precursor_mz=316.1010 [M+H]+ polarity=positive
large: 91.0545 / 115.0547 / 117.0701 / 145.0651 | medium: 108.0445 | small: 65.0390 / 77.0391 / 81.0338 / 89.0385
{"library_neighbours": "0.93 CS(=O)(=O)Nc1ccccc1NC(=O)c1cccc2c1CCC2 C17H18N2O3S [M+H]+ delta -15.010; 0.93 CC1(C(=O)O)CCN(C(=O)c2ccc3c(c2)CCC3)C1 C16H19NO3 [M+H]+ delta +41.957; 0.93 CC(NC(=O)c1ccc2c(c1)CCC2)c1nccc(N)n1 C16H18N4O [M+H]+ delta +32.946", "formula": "C17H17NO3S", "fragments": "145.0651 C10H9O+, 117.0701 C9H9+, 115.0547 C9H7+, 91.0545 C7H7+", "diagnostic_ions": "91.0545 = benzyl/tropylium", "smiles": "CS(=O)(=O)c1ccc(NC(=O)c2ccc3c(c2)CCC3)cc1", "name": "N-(4-methanesulfonylphenyl)-2,3-dihydro-1H-indene-5-carboxamide", "instrument": "Bruker timsTOF Pro 2", "collision_energy": "60 eV", "ccs": "183.4"}
